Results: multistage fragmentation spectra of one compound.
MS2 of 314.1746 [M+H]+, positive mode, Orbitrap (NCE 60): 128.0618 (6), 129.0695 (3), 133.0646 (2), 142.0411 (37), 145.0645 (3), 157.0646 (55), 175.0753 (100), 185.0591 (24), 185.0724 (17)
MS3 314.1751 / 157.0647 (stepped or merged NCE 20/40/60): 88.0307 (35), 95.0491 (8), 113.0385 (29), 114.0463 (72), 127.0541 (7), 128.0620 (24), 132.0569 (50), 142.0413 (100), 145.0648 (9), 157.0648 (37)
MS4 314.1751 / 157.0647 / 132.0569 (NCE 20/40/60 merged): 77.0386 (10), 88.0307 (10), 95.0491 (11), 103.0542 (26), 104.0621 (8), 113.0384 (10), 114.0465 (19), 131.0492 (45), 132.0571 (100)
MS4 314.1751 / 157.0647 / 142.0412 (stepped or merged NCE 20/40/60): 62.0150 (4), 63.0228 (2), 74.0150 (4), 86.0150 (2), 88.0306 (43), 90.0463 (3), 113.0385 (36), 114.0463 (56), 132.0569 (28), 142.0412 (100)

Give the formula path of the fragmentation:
C19H24NO3+, minus C8H15NO2 gives C11H9O+, minus C2H gives C9H8O+
C19H24NO3+, minus C8H15NO2 gives C11H9O+, minus CH3 gives C10H6O+
Molecular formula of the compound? C19H23NO3
Annotated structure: COCC1CCN(C(=O)c2ccc3ccc(OC)cc3c2)CC1
